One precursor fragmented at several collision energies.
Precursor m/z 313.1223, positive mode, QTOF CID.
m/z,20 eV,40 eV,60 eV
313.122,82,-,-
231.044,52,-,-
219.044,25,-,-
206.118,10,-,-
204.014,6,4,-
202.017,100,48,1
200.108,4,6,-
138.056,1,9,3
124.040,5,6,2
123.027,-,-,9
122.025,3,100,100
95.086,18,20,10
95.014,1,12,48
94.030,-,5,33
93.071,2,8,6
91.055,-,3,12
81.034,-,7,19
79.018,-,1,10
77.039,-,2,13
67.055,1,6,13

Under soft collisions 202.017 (C7H8NO4S+) leads; under hard collisions 122.025 (C6H4NO2+) leads.
1. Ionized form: [M+H]+
2. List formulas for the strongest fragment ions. 231.044 C8H11N2O4S+, 219.044 C7H11N2O4S+, 202.017 C7H8NO4S+, 122.025 C6H4NO2+, 95.086 C7H11+, 95.014 C5H3O2+, 94.030 C5H4NO+, 91.055 C7H7+
3. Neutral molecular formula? C14H20N2O4S
4. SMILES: CS(=O)(=O)NCc1ccc(C(=O)NCC2CC=CCC2)o1
